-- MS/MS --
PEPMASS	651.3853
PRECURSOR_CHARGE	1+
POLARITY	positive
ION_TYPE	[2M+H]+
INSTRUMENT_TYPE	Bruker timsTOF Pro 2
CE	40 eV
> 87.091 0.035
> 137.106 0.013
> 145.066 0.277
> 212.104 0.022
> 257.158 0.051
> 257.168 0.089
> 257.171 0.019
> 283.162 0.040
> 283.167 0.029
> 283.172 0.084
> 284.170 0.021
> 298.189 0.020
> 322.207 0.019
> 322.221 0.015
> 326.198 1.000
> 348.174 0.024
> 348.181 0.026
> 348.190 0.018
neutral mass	325.1903
formula	C18H23N5O
precursor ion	C36H47N10O2+
fragments	326.198 C18H24N5O+, 145.066 C10H9O+, 87.091 C4H11N2+
name	(3R,4S)-1-(3-cyclopropylbenzoyl)-N,N-dimethyl-4-(1H-1,2,3-triazol-1-yl)pyrrolidin-3-amine
smiles	CN(C)C1CN(C(=O)c2cccc(C3CC3)c2)CC1n1ccnn1
